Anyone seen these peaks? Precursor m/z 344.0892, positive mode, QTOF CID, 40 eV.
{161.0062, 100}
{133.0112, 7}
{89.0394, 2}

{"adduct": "[M+H]+", "neutral_mass": "343.0813", "candidate_formulas": "C17H17N3OS2 (+1.8 ppm), C15H22NO2PS2 (-3.0 ppm), C12H9F4N7O (+4.2 ppm), C12H23FNO3PS2 (-6.3 ppm), C13H14F5NO4 (-6.9 ppm); 86 CHNOPSFCl formulas within 10 ppm", "formula": "C17H17N3OS2", "fragments": "161.0062 C9H5OS+; 133.0112 C8H5S+", "smiles": "c12ccccc1cc(C(=O)N1CCCN(c3nccs3)CC1)s2", "name": "1-(1-benzothiophene-2-carbonyl)-4-(1,3-thiazol-2-yl)-1,4-diazepane"}
